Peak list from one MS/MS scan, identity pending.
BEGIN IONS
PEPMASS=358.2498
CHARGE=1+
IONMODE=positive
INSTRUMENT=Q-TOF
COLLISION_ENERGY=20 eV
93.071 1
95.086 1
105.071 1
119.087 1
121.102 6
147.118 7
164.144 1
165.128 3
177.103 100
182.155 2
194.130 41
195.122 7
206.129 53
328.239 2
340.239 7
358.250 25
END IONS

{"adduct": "[M+H]+", "formula": "C21H31N3O2", "name": "2-(3-cyclohexyl-1H-pyrazole-5-carbonyl)-1-(oxan-4-yl)-2-azaspiro[3.3]heptane", "smiles": "O=C(c1cc(C2CCCCC2)n[nH]1)N1CC2(CCC2)C1C1CCOCC1"}
